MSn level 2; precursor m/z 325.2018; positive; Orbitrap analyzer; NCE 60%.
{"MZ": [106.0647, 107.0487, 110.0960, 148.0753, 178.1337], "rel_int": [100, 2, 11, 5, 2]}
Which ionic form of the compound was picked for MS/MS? [M+H]+
Candidate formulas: C19H32S2 (-0.1 ppm), C19H24N4O (-1.5 ppm), C16H30F2O2S (+3.3 ppm); 11 CHNOPSFCl formulas within 5 ppm
Anyone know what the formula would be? C19H24N4O
Hydrogen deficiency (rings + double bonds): 10
What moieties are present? amide; tertiary amine; benzene ring; piperidine; pyrrolidine; pyrazole
Deduced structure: CC(=O)Nc1ccc(CN2C3CCC2CC(n2cccn2)C3)cc1
